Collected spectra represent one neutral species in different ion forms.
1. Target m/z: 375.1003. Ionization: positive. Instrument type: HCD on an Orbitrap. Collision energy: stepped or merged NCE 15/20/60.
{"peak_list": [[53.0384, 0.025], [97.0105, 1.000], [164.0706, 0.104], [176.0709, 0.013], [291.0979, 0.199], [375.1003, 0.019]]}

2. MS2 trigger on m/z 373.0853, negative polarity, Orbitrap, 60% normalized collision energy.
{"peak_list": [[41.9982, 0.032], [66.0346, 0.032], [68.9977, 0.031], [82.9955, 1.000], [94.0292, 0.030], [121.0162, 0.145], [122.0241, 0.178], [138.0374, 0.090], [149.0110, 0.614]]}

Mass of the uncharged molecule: 374.0930 from 375.1003 as [M+H]+, 374.0926 from 373.0853 as [M-H]-.
Formula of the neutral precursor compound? C18H18N2O5S. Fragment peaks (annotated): from the [M-H]- precursor, 149.0110 C7H3NO3-, 138.0374 C7H8NS-, 122.0241 C6H4NO2-, 121.0162 C6H3NO2-, 82.9955 C4H3S-. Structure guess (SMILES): N(C(=O)C1COCC(=O)N1Cc1cccs1)c1ccc2c(c1)OCCO2.
